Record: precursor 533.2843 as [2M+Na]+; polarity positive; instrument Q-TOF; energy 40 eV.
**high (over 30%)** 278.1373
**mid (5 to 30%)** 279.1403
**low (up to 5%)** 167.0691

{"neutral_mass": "255.1471", "formula": "C13H21NO4", "precursor_ion": "C26H42N2NaO8+", "fragments": "278.1373 C13H21NNaO4+; 167.0691 C9H11O3+", "smiles": "O=C(O)CC1CCCN1C(=O)CC1CCCCO1"}
